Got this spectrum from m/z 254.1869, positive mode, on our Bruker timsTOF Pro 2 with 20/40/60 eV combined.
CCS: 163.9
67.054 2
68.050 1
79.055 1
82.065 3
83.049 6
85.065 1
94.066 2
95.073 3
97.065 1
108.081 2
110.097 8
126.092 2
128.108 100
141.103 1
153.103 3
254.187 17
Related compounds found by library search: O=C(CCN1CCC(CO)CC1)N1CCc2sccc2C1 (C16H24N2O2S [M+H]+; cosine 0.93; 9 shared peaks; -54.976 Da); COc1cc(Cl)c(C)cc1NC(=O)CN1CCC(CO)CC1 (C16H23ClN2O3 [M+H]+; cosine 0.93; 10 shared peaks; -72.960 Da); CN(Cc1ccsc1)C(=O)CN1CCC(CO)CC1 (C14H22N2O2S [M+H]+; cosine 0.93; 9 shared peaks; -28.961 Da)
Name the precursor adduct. [M+H]+
Possible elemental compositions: C10H24FN3O3 (-2.2 ppm), C13H23N3O2 (+2.4 ppm), C8H24ClN7 (+5.7 ppm)
Which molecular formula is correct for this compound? C13H23N3O2
Title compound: {1-[(5-tert-butyl-1,2,4-oxadiazol-3-yl)methyl]piperidin-4-yl}methanol
In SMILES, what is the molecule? CC(C)(C)c1nc(CN2CCC(CO)CC2)no1
